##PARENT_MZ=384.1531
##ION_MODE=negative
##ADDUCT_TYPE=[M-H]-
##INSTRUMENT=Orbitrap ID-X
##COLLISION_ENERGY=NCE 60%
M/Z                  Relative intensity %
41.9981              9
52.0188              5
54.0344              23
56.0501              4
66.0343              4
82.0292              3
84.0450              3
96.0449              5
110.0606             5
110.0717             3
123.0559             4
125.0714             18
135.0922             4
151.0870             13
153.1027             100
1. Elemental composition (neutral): C18H22F3N3O3
2. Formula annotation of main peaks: 153.1027 C8H13N2O-; 151.0870 C8H11N2O-; 125.0714 C6H9N2O-; 110.0606 C6H8NO-; 96.0449 C5H6NO-; 54.0344 C3H4N-; 52.0188 C3H2N-; 41.9981 CNO-
3. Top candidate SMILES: O=C(NC1CC1)C1CCCN1C(=O)NCCc1ccc(OC(F)(F)F)cc1
